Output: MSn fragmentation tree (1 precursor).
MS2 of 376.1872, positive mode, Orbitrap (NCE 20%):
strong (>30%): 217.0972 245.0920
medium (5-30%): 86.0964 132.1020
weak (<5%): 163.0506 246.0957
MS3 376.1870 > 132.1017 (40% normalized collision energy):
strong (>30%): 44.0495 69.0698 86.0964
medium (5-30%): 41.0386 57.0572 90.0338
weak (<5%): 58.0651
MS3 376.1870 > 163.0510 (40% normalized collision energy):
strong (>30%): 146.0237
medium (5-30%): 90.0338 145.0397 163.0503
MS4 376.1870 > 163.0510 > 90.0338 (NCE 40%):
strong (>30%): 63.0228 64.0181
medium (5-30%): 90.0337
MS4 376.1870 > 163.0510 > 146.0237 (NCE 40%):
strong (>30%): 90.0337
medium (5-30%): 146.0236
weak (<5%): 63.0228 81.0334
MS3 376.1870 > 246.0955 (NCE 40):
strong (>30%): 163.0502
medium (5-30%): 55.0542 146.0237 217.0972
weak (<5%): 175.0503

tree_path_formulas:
C19H26N3O5+ -(C13H12N2O3)-> C6H14NO2+
C19H26N3O5+ -(C11H19NO3)-> C8H7N2O2+ -(H3N)-> C8H4NO2+
{"adduct": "[M+H]+", "formula": "C19H25N3O5", "smiles": "CCC(C)C(NC(=O)C(C(C)C)n1c(=O)[nH]c2ccccc2c1=O)C(=O)O", "name": "EiM07-17671"}
